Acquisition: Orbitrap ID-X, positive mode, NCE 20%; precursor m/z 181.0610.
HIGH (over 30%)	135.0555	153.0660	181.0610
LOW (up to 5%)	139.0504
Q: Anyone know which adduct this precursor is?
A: [M+H]+
Q: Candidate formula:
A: C8H8N2O3
Q: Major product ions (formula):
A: 153.0660 C7H9N2O2+; 135.0555 C7H7N2O+
Q: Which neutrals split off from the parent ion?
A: CO (carbon monoxide) to 153.0660, CH2O2 (formic acid (or H2O + CO)) to 135.0555
Q: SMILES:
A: CC(=O)Nc1ccc(C(=O)O)nc1
Q: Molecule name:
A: 5-acetamidopyridine-2-carboxylic acid
